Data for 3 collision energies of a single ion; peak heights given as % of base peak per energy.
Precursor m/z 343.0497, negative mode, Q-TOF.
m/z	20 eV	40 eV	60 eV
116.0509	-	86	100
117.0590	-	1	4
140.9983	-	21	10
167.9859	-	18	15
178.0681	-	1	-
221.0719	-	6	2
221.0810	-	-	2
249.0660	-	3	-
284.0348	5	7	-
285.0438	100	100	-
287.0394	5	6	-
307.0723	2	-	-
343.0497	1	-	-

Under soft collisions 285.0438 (C15H10ClN2O2-) leads; under hard collisions 116.0509 (C8H6N-) leads.
Adduct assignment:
[M-H]-
From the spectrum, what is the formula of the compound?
C17H13ClN2O4
Structure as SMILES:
C(Oc1ccc(NC(=O)c2ccc(CC#N)cc2)cc1Cl)C(=O)O
